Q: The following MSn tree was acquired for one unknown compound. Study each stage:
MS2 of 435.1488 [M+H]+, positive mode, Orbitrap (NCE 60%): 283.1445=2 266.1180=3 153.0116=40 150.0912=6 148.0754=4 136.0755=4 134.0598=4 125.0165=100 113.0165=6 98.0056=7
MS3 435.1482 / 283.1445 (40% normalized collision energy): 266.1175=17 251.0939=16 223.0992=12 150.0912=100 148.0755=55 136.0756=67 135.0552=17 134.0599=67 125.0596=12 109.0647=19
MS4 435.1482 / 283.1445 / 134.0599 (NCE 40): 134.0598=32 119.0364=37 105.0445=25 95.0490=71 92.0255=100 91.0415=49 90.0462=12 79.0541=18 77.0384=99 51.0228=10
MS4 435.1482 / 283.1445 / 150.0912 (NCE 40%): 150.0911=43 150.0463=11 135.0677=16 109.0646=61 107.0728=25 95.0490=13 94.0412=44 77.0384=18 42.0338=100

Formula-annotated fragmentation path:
C23H23N4O3S+, minus C6H4N2OS gives C17H19N2O2+, minus C9H11NO gives C8H8NO+
C23H23N4O3S+, minus C6H4N2OS gives C17H19N2O2+, minus C8H7NO gives C9H12NO+
formula	C23H22N4O3S
smiles	COc1ccc(C2=NN(C(=O)CSc3ncccn3)C(c3ccc(OC)cc3)C2)cc1
